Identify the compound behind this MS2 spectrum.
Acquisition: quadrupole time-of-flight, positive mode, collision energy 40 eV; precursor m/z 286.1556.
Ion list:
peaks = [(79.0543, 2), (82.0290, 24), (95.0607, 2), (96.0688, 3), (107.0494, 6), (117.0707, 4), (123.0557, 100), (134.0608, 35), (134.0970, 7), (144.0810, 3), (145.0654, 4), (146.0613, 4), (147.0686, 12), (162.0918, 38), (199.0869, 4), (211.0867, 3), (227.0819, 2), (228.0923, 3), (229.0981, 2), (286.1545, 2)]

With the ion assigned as [M+H]+, the free molecule has mass 286.1556 - 1.0073 = 285.1483.
With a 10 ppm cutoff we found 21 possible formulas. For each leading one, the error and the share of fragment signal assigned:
C13H20FN3O3 -1.9 ppm, 92%
C16H19N3O2 +2.1 ppm, 100%
C9H16FN9O +7.5 ppm, 99%
Fragment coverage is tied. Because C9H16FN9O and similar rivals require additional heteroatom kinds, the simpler C16H19N3O2 is chosen (+2.1 ppm; RDBE 9).
Working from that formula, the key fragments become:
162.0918 C10H12NO+, loss of C6H8N2O
147.0686 C9H9NO+, loss of C7H11N2O
134.0970 C9H12N+, loss of C7H8N2O2
134.0608 C8H8NO+, loss of C8H12N2O
123.0557 C6H7N2O+, loss of C10H13NO
107.0494 C7H7O+, loss of C9H13N3O
82.0290 C4H4NO+, loss of C12H16N2O
Assign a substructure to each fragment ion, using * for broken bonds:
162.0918 *N1CC(C)Oc2cc(C)ccc21
123.0557 *C(=O)c1cn(C)nc1C
107.0494 *Oc1cc(C)ccc1*
Compound: Cn1cc(C(=O)N2CC(C)Oc3cc(C)ccc32)c(C)n1; Formula: C16H19N3O2
